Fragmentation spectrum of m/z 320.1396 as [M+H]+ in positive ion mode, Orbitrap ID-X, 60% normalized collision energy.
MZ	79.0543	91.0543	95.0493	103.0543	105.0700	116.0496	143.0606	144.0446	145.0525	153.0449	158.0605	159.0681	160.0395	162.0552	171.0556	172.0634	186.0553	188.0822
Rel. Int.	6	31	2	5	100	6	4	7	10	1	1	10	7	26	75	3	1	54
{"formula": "C19H17N3O2", "smiles": "O=C(CCc1ccccc1)NN=Cc1ccc2cccc(O)c2n1", "name": "N'-((8-Hydroxy-2-quinolinyl)methylene)-3-phenylpropanohydrazide"}
